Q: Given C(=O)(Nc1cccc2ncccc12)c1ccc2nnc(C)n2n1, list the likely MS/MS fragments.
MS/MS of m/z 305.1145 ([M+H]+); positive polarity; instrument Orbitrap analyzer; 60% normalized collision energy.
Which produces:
Peak m/z | abundance | Ion
:--- | :--- | :---
128.0493 | 6 | C9H6N+
134.0598 | 3 | 
135.0663 | 8 | C6H7N4+
143.0602 | 10 | C9H7N2+
144.0680 | 2 | C9H8N2+
146.0598 | 6 | 
156.0680 | 2 | 
171.0553 | 100 | C10H7N2O+
181.0761 | 3 | 
207.0793 | 2 | 
